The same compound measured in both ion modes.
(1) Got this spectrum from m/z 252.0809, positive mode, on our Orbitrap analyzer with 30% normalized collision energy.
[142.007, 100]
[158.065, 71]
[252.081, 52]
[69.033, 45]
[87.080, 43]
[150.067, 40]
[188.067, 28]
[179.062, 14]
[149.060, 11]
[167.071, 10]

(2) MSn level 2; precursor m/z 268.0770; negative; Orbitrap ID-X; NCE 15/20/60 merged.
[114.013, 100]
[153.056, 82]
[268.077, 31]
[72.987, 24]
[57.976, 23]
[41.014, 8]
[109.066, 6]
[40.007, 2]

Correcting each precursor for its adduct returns 269.0842 from 252.0809 as [M+H-H2O]+; 269.0843 from 268.0770 as [M-H]-.
Which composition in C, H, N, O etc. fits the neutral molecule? C11H15N3O3S
MS2 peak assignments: from the [M-H]- precursor, 153.056 C8H9O3-, 114.013 C3H4N3S-, 109.066 C7H9O-
Which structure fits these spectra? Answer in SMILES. Cc1nnc(NC(=O)C2CCCCC2C(=O)O)s1
Chemical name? 2-[(5-methyl-1,3,4-thiadiazol-2-yl)carbamoyl]cyclohexane-1-carboxylic Acid
